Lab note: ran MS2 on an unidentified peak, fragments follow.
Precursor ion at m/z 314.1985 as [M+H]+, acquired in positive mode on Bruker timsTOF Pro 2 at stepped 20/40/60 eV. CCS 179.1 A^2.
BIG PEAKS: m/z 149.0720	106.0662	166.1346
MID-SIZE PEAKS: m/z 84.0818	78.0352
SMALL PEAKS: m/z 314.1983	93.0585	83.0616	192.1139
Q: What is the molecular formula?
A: C17H23N5O
Q: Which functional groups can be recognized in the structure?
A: urea, pyridine, piperidine, pyrazole
Q: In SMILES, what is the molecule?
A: Cc1cnn(C2CCN(C(=O)NCCc3ccccn3)CC2)c1
